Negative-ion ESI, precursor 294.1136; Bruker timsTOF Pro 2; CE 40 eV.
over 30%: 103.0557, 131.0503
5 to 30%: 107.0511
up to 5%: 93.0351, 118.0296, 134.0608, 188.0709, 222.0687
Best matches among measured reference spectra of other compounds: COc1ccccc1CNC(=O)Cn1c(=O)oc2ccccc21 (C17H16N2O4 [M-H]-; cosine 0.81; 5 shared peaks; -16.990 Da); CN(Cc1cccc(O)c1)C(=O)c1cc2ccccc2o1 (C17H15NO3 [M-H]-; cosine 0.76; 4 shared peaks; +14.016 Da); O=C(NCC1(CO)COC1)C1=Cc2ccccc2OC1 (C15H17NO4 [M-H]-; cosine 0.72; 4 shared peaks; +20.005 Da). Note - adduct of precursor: [M-H]-. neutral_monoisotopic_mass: 295.1208. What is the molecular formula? C18H17NO3. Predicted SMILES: Cc1c(C(=O)N(C)Cc2cccc(O)c2)oc2ccccc12.
